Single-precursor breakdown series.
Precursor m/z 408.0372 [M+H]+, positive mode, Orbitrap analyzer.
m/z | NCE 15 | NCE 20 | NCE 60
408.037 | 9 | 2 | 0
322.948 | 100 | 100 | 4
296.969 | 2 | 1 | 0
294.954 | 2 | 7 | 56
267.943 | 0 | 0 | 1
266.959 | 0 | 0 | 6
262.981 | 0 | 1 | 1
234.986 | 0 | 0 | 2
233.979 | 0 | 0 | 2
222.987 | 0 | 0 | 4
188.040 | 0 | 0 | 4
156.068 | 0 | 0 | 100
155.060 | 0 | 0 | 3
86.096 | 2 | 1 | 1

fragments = 322.948 C12H8BrN2O2S+; 294.954 C11H8BrN2OS+
formula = C17H18BrN3O2S
smiles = O=C(CSc1nccn(-c2ccc(Br)cc2)c1=O)NC1CCCC1
